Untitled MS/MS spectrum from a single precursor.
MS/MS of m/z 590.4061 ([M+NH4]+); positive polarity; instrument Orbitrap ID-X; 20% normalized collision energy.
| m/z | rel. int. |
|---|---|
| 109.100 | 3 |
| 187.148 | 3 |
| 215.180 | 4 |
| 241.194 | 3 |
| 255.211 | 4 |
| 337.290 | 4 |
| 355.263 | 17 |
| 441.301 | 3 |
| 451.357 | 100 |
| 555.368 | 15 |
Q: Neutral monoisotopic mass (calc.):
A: 572.3713
Q: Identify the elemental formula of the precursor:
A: C34H56NO7+
Q: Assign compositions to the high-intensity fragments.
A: 555.368 C34H51O6+; 451.357 C31H47O2+; 355.263 C24H35O2+
Q: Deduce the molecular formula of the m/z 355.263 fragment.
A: C24H35O2+
Q: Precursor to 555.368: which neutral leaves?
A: H5NO
Q: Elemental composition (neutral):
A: C34H52O7
Q: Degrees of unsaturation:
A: 9
Q: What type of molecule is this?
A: Lipids and lipid-like molecules > Prenol lipids > Triterpenoids
Q: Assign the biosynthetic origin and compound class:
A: Terpenoids / Triterpenoids / Lanostane, Tirucallane and Euphane triterpenoids
Q: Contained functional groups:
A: carboxylic acid; ester; alcohol; steroid-type tetracycle
Q: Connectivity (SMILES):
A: C=C(CCC(C)C1CCC2(C)C3=C(CC(O)C12C)C1(C)CCC(OC(=O)CC(=O)O)C(C)(C)C1CC3)C(C)C(=O)O
Q: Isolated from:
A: Piptoporus betulinus
